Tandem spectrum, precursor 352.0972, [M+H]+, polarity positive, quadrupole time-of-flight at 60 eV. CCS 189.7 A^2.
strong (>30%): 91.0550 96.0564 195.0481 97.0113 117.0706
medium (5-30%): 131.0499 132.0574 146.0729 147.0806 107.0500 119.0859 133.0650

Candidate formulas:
C15H17N3O5S (+2.9 ppm), C10H18ClN7O3S (+5.4 ppm), C8H20ClFN5O5P (+7.0 ppm); 100 CHNOPSFCl formulas within 10 ppm
Provide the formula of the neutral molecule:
C15H17N3O5S
Composition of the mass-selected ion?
C15H18N3O5S+
Label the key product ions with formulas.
195.0481 C10H11O2S+; 117.0706 C9H9+; 97.0113 C5H5S+; 96.0564 C4H6N3+; 91.0550 C7H7+
Groups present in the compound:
carboxylic acid; sulfonamide; benzene ring; pyrazole
Suggested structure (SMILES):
CC1(C)Cc2cc(S(=O)(=O)Nc3cnn(C)c3C(=O)O)ccc2O1
